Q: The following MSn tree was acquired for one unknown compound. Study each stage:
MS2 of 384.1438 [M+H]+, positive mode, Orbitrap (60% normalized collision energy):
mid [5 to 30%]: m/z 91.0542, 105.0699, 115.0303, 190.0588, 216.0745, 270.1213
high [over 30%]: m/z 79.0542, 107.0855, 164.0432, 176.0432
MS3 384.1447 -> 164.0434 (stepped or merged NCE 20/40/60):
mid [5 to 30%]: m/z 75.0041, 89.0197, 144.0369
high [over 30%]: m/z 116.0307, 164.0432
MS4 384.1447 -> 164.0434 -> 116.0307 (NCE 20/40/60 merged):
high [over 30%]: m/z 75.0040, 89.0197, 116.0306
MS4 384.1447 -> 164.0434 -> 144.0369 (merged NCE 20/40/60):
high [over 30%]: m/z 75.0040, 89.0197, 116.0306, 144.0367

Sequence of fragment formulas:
C17H18F4N5O+ -(C12H13FN2O)-> C5H5F3N3+ -(FHN2)-> C5H4F2N+
C17H18F4N5O+ -(C12H13FN2O)-> C5H5F3N3+ -(FH)-> C5H4F2N3+
Proposed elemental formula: C17H17F4N5O
What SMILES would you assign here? Fc1cnc(OCC23CCCC2CN(c2ccc(C(F)(F)F)nn2)C3)nc1
